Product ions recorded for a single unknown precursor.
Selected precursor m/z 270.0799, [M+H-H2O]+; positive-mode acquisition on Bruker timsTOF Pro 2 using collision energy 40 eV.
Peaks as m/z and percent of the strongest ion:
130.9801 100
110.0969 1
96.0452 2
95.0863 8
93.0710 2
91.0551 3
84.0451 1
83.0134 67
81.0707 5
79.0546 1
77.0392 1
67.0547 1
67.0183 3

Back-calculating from [M+H-H2O]+, 270.0799 + 17.0033 yields a neutral mass of 287.0832 Da.
Formula: C12H17NO5S, +1.5 ppm, RDBE 5 (one of 35 candidates at 10 ppm).
Fragment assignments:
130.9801 C4H3O3S+, loss of C8H13NO
95.0863 C7H11+, loss of C5H5NO4S
83.0134 C4H3O2+, loss of C8H13NO2S
81.0707 C6H9+, loss of C6H7NO4S
Rough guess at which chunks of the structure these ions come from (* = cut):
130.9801 *S(=O)(=O)c1ccco1
95.0863 *CC1CCCCC1*
83.0134 *CCC(*)C(=O)O
81.0707 *C1CCCCC1*
Verdict: rac-(1R,2S)-2-[(furan-2-sulfonamido)methyl]cyclohexane-1-carboxylic acid, formula C12H17NO5S, SMILES O=C(O)C1CCCCC1CNS(=O)(=O)c1ccco1.
